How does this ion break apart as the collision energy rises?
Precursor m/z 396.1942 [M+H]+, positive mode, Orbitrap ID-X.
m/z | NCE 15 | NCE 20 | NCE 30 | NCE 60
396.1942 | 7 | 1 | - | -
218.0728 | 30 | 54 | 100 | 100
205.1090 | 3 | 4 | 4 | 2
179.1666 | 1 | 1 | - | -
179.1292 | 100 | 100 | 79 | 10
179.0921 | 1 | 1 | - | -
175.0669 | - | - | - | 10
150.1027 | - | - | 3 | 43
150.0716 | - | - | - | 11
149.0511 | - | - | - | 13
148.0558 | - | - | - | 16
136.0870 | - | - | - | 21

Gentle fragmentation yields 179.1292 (C9H15N4+) as the main ion, while stronger fragmentation makes 218.0728 (C11H9FN3O+) the main ion.
Neutral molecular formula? C20H22FN7O. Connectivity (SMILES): c1(N)nccc(C2CCCN(C(=O)Nc3cc(C)n(-c4cccc(F)c4)n3)C2)n1.
